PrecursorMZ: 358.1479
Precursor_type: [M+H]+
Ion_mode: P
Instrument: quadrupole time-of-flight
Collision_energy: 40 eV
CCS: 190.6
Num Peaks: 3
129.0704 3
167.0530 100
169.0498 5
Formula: C20H23NO3S
Smiles: CCCc1cc(C(=O)N2CC(C(=O)O)C(c3ccccc3)C2)sc1C
Name: rac-(3R,4R)-1-(5-methyl-4-propylthiophene-2-carbonyl)-4-phenylpyrrolidine-3-carboxylic acid
